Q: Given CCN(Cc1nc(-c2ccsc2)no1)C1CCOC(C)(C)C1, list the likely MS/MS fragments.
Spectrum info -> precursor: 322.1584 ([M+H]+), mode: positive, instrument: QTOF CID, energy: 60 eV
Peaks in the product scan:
**LARGE, above 30% of base peak** 85.0647 [C5H9O+], 86.0965 [C5H12N+], 114.0915 [C6H12NO+]
**MEDIUM, 5-30%** 83.0862 [C6H11+], 84.0809 [C5H10N+], 119.0605, 126.1276 [C8H16N+], 137.0170 [C6H5N2S+]
Ion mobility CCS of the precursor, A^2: 180.8
